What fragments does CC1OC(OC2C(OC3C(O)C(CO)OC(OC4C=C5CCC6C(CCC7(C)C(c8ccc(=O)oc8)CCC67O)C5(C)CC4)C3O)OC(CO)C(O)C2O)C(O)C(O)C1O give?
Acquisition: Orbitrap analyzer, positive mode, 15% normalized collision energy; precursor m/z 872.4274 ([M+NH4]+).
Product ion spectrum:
111.044,4 "C6H7O2+"
129.054,10 "C6H9O3+"
145.049,4 "C6H9O4+"
147.065,4 "C6H11O4+"
175.148,3 "C13H19+"
203.179,6 "C15H23+"
237.076,6
255.086,5 "C12H15O6+"
273.097,21 "C12H17O7+"
287.165,4 "C18H23O3+"
293.123,4 "C12H21O8+"
309.118,24 "C12H21O9+"
325.113,8 "C12H21O10+"
349.217,12 "C24H29O2+"
367.227,100 "C24H31O3+"
421.148,4 "C21H25O9+"
